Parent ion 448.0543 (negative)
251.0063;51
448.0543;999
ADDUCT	[M-H]-
NEUTRAL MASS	449.0633
FORMULA	C18H13F6N3O2S
NAME	Pyr10
SMILES	Cc1ccc(S(=O)(=O)Nc2ccc(-n3nc(C(F)(F)F)cc3C(F)(F)F)cc2)cc1
INSTRUMENT	Orbitrap ID-X
COLLISION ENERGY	20% (normalized)
